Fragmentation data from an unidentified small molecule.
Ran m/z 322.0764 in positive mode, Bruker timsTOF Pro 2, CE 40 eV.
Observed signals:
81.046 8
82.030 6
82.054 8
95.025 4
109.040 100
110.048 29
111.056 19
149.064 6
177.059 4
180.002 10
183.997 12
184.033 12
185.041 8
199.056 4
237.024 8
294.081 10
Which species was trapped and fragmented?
[M+H]+
What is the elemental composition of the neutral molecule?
C15H13ClFN3O2
Elucidated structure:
COc1nccc(C(=O)N2CCCc3ccc(Cl)c(F)c32)n1
Name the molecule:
7-chloro-8-fluoro-1-(2-methoxypyrimidine-4-carbonyl)-1,2,3,4-tetrahydroquinoline
